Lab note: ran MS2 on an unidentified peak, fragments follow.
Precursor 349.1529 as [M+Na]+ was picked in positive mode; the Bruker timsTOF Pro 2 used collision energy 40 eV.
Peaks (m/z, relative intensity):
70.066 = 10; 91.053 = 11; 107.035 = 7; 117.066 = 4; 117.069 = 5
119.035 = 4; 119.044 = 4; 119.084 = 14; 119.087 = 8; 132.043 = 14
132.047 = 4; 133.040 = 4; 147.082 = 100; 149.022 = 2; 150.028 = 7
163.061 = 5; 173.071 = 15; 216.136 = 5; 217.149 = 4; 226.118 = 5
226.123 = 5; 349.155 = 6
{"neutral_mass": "326.1630", "precursor_ion": "C19H22N2NaO3+", "fragments": "173.071 C10H9N2O+; 147.082 C10H11O+; 132.043 C6H7NNaO+", "diagnostic_ions": "70.066 = pyrrolinium (proline/pyrrolidine immonium)", "formula": "C19H22N2O3", "rdbe": "10", "groups": "amide; benzene ring; pyrrolidine", "smiles": "Cc1cc(C2CCCN2C(=O)COc2ccc3c(c2)CCC3)no1"}
